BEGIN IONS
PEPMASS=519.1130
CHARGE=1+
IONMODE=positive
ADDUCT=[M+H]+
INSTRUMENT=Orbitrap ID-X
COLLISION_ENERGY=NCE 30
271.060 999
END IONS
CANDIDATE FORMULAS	C24H22O13 (-0.6 ppm), C22H25Cl2F5O4 (+1.4 ppm), C16H27Cl2F3N2O9 (+2.2 ppm); 313 CHNOPSFCl formulas within 5 ppm
FORMULA	C24H22O13
PRECURSOR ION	C24H23O13+
CLASS	Phenylpropanoids and polyketides > Isoflavonoids > Isoflavonoid O-glycosides
NP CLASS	Shikimates and Phenylpropanoids > Isoflavonoids > Isoflavones
SMILES	O=C(O)CC(=O)OCC1OC(Oc2cc(O)c3c(=O)c(-c4ccc(O)cc4)coc3c2)C(O)C(O)C1O
NAME	Malonylgenistin
MAIN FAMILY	Fabaceae
